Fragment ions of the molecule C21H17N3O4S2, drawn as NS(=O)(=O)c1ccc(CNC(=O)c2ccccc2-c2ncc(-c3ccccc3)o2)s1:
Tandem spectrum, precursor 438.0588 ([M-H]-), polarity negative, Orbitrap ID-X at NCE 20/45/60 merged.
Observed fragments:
Peak m/z	Relative	ion
41.9981	11.8	CNO-
77.9650	100.0	NO2S-
79.9807	27.5	H2NO2S-
110.0066	14.9	C5H4NS-
116.0502	39.1	C8H6N-
146.0243	19.4
157.0403	12.3	C9H5N2O-
161.9685	11.0	C4H4NO2S2-
262.0748	25.0	C16H10N2O2-
263.0826	24.3	C16H11N2O2-
357.0699	11.7	C21H13N2O2S-
438.0586	72.6	C21H16N3O4S2-
